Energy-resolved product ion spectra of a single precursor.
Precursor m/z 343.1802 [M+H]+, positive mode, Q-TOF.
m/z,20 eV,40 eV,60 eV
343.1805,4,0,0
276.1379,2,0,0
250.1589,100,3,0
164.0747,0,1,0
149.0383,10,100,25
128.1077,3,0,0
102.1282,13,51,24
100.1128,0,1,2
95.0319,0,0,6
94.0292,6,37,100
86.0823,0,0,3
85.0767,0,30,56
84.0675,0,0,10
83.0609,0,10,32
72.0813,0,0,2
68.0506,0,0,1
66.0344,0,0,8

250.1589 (C10H24N3O2S+) rules the low-energy spectrum, and 94.0292 (C5H4NO+) rules the high-energy one.
{"formula": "C15H26N4O3S", "name": "N,N-dipropyl-4-(1H-pyrrole-2-carbonyl)piperazine-1-sulfonamide", "smiles": "CCCN(CCC)S(=O)(=O)N1CCN(C(=O)c2ccc[nH]2)CC1"}
